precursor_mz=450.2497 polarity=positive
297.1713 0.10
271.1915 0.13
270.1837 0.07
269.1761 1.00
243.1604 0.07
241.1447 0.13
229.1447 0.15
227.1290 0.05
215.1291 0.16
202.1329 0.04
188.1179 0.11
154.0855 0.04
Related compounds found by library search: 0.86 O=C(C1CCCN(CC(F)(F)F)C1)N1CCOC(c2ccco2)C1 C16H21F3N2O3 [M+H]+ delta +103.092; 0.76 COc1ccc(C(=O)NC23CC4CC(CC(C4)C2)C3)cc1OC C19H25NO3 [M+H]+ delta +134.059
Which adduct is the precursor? [M+H]+
What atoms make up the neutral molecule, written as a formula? C25H31N5O3
Determine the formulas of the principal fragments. 297.1713 C17H21N4O+, 271.1915 C16H23N4+, 269.1761 C16H21N4+, 243.1604 C14H19N4+, 241.1447 C14H17N4+, 229.1447 C13H17N4+, 215.1291 C12H15N4+, 188.1179 C11H14N3+
Structure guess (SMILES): CCc1nc2cc(N3CCCC(C(=O)Nc4ccc(OC)cc4OC)C3)cnc2nc1CC
Putative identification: 1-{2,3-DIETHYLPYRIDO[2,3-B]PYRAZIN-7-YL}-N-(2,4-DIMETHOXYPHENYL)PIPERIDINE-3-CARBOXAMIDE
Which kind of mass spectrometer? Orbitrap ID-X
Collision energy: 60% (normalized)
